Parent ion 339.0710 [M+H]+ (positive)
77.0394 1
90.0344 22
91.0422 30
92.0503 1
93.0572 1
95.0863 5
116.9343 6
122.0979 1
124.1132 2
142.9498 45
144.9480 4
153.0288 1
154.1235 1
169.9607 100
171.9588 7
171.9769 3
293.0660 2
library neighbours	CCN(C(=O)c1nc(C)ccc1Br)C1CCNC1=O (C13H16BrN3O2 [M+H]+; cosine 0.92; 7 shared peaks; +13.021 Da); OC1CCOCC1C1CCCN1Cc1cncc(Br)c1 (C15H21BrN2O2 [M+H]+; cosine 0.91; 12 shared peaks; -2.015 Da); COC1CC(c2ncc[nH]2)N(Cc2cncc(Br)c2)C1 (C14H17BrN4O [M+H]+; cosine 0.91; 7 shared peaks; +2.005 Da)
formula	C15H19BrN2O2
fragments	169.9607 C6H5BrN+, 91.0422 C6H5N+, 90.0344 C6H4N+
groups	carboxylic acid; tertiary amine; pyridine; pyrrolidine; aryl bromide
smiles	O=C(O)C1C2CCCCC2CN1Cc1cncc(Br)c1
name	rac-(1R,3aS,7aR)-2-[(5-bromopyridin-3-yl)methyl]-octahydro-1H-isoindole-1-carboxylic acid
instrument	Bruker timsTOF Pro 2
collision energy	60 eV
ccs	170.9
